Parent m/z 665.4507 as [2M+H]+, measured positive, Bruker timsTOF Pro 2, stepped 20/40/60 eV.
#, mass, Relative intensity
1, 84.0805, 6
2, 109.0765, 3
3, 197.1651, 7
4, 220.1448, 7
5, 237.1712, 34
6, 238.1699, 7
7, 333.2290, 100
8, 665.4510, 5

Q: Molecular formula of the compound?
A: C18H28N4O2
Q: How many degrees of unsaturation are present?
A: 7
Q: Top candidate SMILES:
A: Cc1n[nH]c(C)c1CC(=O)N1CCCC(NC(=O)C2CCCC2)C1
